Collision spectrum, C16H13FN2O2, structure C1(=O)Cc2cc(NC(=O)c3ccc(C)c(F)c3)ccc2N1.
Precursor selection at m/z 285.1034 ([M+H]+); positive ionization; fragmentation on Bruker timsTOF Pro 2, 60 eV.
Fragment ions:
strong (>30%): 109.0450 83.0294
medium (5-30%): 137.0399 119.0609
weak (<5%): 89.0381 119.0493 92.0497 147.0551
